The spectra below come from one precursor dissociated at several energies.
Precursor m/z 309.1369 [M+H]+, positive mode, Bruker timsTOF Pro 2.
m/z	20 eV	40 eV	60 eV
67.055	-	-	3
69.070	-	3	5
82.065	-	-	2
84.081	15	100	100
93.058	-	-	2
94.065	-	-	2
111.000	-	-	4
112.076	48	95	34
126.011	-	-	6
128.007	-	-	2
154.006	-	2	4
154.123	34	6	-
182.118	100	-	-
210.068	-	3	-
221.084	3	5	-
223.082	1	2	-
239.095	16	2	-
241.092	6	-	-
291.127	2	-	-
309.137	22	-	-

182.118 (C10H16NO2+) rules the low-energy spectrum, and 84.081 (C5H10N+) rules the high-energy one.
Interpreted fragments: 239.095 C12H16ClN2O+; 182.118 C10H16NO2+; 154.123 C9H16NO+; 112.076 C6H10NO+; 84.081 C5H10N+. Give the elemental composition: C16H21ClN2O2. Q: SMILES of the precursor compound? C(CC)C(=O)N1CCCC(C(=O)Nc2cccc(Cl)c2)C1.
